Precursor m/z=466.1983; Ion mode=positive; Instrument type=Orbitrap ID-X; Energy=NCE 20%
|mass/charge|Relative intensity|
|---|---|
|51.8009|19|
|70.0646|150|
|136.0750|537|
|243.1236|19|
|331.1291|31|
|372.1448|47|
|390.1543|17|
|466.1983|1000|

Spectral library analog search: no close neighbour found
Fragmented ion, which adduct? [M+H]+
Exact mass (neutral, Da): 465.1913
Formulas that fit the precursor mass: C26H23N7O2 (-0.6 ppm), C14H31F3N7O3PS (+2.5 ppm), C17H38Cl2N3O5P (-3.4 ppm), C18H30ClF2N7OS (+4.5 ppm); 105 CHNOPSFCl formulas within 5 ppm
Molecular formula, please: C26H23N7O2
What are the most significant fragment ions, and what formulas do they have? 372.1448 C21H18N5O2+, 136.0750 C8H10NO+, 70.0646 C4H8N+
m/z 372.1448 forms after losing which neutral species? C5H6N2
Any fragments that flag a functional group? 70.0646 = pyrrolinium (proline/pyrrolidine immonium)
Can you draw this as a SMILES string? CC#CC(=O)N1CCCC1c1nc(-c2ccc(C(=O)Nc3ccccn3)cc2)c2c(N)nccn12
Proper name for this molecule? Acalabrutinib
